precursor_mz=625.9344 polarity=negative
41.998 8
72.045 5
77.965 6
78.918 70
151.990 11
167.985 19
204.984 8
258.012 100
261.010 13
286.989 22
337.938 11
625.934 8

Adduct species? [M-H]-
Mass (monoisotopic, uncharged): 626.9433
From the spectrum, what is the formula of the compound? C24H17BrCl2FN3O5S
Assigned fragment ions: 151.990 C7H3ClNO-, 78.918 Br-, 41.998 CNO-
Which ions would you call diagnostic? 78.918 = bromide, 41.998 = cyanate
Title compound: Elsulfavirine
Q: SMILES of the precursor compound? CCC(=O)NS(=O)(=O)c1ccc(NC(=O)Cc2ccc(Br)c(Oc3cc(Cl)cc(C#N)c3)c2F)c(Cl)c1
Instrument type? Orbitrap ID-X, MSn scans merged into one pseudo-MS2
Collision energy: stepped or merged NCE 20/30/40/60
